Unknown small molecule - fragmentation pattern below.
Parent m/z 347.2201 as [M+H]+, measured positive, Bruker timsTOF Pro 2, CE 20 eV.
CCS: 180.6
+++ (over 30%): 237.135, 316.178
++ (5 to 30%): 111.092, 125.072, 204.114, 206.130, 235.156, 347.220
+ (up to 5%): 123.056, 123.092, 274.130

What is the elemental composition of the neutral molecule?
C17H26N6O2
Which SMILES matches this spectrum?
CCCc1noc(CNC2CC(=O)N(C)C2c2c(C)nn(C)c2C)n1
